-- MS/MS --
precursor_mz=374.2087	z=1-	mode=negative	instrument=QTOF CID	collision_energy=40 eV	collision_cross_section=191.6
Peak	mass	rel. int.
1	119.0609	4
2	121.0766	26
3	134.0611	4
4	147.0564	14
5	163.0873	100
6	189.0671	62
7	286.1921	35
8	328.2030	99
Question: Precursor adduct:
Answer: [M+HCOO]-
Question: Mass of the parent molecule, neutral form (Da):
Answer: 329.2103
Question: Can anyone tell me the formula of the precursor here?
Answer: C20H28N3O4-
Question: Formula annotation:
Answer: C19H27N3O2
Question: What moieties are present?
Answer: amide, urea, benzene ring
Question: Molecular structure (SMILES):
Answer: CC(=O)Nc1cccc(CNC(=O)NC(C)C2CC3CCC2C3)c1
